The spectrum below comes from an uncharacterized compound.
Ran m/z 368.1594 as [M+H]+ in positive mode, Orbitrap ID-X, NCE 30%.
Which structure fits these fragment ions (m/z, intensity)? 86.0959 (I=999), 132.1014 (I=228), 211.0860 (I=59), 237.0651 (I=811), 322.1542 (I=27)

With [M+H]+ as the ion type, we get M = 368.1594 - 1.0073 = 367.1521.
Formula: C20H21N3O4, -2.9 ppm, RDBE 12 (one of 38 candidates at 5 ppm).
Fragment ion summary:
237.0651 C14H9N2O2+, loss of C6H13NO2
211.0860 C13H11N2O+, loss of C7H11NO3
132.1014 C6H14NO2+, loss of C14H8N2O2
86.0959 C5H12N+, loss of C15H10N2O4; leucine/isoleucine immonium
Proposed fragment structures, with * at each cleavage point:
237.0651 *C(=O)Nc1cccc(-c2nc3ccccc3o2)c1
211.0860 *Nc1cccc(-c2nc3ccccc3o2)c1
132.1014 *NC(CC(C)C)C(=O)O
86.0959 *NC(*)CC(C)C
Everything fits CC(C)CC(NC(=O)Nc1cccc(-c2nc3ccccc3o2)c1)C(=O)O, a C20H21N3O4 molecule.
